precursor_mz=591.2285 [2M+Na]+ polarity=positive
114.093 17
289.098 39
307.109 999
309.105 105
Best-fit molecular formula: C13H20N2O3S. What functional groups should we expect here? amide, alcohol, thiazole. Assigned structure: CCOC1CC(O)(CNC(=O)c2cscn2)C1(C)C. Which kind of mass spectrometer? Bruker timsTOF Pro 2. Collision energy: 60 eV. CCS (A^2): 239.2.
